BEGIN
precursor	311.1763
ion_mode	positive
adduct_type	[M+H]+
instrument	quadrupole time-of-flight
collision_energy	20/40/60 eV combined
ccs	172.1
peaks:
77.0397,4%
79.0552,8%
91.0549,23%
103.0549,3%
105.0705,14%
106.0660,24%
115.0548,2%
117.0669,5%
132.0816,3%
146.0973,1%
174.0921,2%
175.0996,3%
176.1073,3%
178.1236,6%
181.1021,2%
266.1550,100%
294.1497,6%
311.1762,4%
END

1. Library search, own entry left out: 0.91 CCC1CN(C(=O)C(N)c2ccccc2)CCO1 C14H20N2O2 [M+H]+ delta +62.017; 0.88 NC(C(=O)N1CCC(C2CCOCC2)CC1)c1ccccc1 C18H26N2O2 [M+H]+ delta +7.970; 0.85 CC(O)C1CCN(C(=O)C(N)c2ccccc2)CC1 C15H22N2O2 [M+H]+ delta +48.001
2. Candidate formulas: C19H22N2O2 (+2.9 ppm), C16H26ClF3 (+4.9 ppm), C16H26N2O2S (-8.0 ppm), C14H20F2N6 (-8.8 ppm); 25 CHNOPSFCl formulas within 10 ppm
3. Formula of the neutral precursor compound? C19H22N2O2
4. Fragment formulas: 266.1550 C18H20NO+, 106.0660 C7H8N+, 105.0705 C8H9+, 91.0549 C7H7+, 79.0552 C6H7+
5. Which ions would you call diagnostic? 91.0549 = benzyl/tropylium, 77.0397 = phenyl
6. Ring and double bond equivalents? 10
7. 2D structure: NC(C(=O)N1CCOC(Cc2ccccc2)C1)c1ccccc1
